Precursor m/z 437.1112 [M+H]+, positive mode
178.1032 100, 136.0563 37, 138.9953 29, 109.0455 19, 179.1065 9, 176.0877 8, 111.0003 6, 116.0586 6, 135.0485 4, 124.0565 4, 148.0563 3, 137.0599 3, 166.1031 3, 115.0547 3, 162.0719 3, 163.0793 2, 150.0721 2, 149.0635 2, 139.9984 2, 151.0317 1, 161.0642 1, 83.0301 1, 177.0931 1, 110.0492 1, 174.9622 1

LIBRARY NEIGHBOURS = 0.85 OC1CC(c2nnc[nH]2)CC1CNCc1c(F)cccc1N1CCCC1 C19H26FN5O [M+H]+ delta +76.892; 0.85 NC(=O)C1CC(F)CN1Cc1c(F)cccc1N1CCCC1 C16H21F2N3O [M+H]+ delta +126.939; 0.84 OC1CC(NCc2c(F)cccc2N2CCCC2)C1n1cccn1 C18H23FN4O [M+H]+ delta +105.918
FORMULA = C21H22ClFN2O3S
FRAGMENTS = 178.1032 C11H13FN+; 136.0563 C8H7FN+; 109.0455 C7H6F+
SMILES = O=C(NCc1c(F)cccc1N1CCCC1)C1(S(=O)(=O)c2ccc(Cl)cc2)CC1
NAME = 1-(4-chlorobenzenesulfonyl)-N-{[2-fluoro-6-(pyrrolidin-1-yl)phenyl]methyl}cyclopropane-1-carboxamide
INSTRUMENT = Bruker timsTOF Pro 2
COLLISION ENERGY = 60 eV
